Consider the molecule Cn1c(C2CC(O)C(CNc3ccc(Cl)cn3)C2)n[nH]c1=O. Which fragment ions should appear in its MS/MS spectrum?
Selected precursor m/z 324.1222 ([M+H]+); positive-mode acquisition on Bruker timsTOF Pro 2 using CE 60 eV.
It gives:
- +++ (above 30% of base peak): 77.0389 [C6H5+] 111.9952 [C5H3ClN+] 141.0223 [C6H6ClN2+]
- ++ (5-30%): 79.0545 [C6H7+] 94.0654 [C6H8N+] 150.0667 [C7H8N3O+] 162.0670 [C8H8N3O+] 163.0746
